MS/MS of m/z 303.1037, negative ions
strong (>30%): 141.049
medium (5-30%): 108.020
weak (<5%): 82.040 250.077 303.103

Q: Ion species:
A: [M-H]-
Q: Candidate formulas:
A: C13H16N6OS (+1.1 ppm), C15H17ClN4O (+6.2 ppm), C15H16F4O2 (+7.7 ppm), C9H22ClFN4O2S (-8.6 ppm); 48 CHNOPSFCl formulas within 10 ppm
Q: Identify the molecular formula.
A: C13H16N6OS
Q: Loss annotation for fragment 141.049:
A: C7H6N4O
Q: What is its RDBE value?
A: 9
Q: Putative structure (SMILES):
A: CCCc1csc(NC(=O)Nc2ccn(CCC#N)n2)n1
Q: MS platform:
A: Bruker timsTOF Pro 2
Q: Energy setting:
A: 20 eV
Q: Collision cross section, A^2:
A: 181.3
